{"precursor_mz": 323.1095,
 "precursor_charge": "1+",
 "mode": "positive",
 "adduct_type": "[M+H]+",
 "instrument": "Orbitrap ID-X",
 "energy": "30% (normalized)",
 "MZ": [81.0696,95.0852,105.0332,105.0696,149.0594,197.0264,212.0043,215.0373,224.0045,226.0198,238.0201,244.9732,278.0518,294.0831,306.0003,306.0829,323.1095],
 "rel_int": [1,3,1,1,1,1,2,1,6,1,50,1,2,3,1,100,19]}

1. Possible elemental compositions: C12H22N2O4S2 (+0.4 ppm), C10H22ClF2N2O3P (-0.7 ppm), C15H19ClN4S (+1.0 ppm), C12H19F5O2S (-1.1 ppm); 30 CHNOPSFCl formulas within 5 ppm
2. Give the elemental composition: C15H19ClN4S
3. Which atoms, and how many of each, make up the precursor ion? C15H20ClN4S+
4. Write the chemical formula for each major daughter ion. 306.0829 C15H17ClN3S+, 238.0201 C10H9ClN3S+, 224.0045 C9H7ClN3S+
5. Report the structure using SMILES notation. Clc1ccc(-c2ccc(N3CCCC(C(C)N)C3)nn2)s1
